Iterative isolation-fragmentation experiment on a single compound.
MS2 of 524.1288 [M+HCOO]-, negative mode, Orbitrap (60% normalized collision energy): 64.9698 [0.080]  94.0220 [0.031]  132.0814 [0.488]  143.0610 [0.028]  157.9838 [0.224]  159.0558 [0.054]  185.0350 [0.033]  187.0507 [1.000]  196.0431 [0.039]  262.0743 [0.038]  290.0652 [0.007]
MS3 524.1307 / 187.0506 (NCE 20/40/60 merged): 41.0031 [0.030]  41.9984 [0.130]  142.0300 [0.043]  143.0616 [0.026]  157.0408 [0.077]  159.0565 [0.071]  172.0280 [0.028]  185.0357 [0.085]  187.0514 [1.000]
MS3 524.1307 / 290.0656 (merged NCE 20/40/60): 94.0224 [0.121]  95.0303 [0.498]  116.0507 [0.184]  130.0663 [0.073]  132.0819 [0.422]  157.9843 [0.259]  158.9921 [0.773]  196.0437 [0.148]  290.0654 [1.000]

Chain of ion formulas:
C26H23FN3O6S-, minus C16H16FNO4S gives C10H7N2O2-
C26H23FN3O6S-, minus C11H10N2O4 gives C15H13FNO2S-
Formula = C25H22FN3O4S
Smiles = CC1Cc2ccccc2N1S(=O)(=O)c1ccc(F)c(C(=O)Nc2ccc3c(c2)CCC(=O)N3)c1
